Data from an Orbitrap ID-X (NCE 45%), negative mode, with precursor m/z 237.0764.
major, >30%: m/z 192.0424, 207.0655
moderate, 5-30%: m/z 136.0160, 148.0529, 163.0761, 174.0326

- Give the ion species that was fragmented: [M-H]-
- Deduce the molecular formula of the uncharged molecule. C12H14O5
- Which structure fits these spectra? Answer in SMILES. COc1cc2c(c(O)c1CO)C(=O)CCC2O
